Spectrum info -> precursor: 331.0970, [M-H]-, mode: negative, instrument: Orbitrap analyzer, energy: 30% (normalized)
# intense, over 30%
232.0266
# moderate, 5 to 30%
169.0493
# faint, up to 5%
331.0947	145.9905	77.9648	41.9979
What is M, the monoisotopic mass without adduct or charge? 332.1042
Formula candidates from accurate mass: C8H19Cl2FN8O (0.0 ppm), C13H20N2O6S (+0.2 ppm), C22H17FS (+2.3 ppm), C14H13FN6O3 (+2.9 ppm); 40 CHNOPSFCl formulas within 5 ppm
Neutral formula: C13H20N2O6S
Structure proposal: CCCCNC(=O)NS(=O)(=O)c1ccc(C(=O)OC(C)C)o1
